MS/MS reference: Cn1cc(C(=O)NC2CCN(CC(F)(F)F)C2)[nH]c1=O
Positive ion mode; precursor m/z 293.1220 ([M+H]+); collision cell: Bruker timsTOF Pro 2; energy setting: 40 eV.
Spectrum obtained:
[125.035=100 "C5H5N2O2+", 152.069=14 "C6H9F3N+", 69.045=9 "C3H5N2+", 110.022=6 "C3H3F3N+", 97.040=4 "C4H5N2O+", 112.037=3 "C3H5F3N+", 99.056=3 "C4H7N2O+"]
